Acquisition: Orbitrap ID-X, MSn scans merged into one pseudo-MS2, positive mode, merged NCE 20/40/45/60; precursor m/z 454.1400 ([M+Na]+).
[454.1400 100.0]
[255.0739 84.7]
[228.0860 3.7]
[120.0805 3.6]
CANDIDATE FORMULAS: C13H26F5N3O5S (-1.3 ppm), C21H25N3O5S (-1.7 ppm), C13H24ClF6N5O2 (-3.5 ppm), C10H26F4N7O3PS (+3.8 ppm); 90 CHNOPSFCl formulas within 5 ppm
FORMULA: C21H25N3O5S
FRAGMENTS: 255.0739 C12H12N2NaO3+, 120.0805 C8H10N+
SMILES: CC(C(=O)Nc1ccccc1C(=O)N1CCOCC1)N(c1ccccc1)S(C)(=O)=O
